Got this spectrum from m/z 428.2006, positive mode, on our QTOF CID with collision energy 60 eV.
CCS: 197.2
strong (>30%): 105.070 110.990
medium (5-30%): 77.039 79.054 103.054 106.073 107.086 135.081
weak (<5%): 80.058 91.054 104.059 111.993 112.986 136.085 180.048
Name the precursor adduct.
[M+H]+
Which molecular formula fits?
C23H29N3O3S
Report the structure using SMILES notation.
COc1ccc(C)cc1CN1CCN(C(=O)C2CCCN2C(=O)c2cccs2)CC1
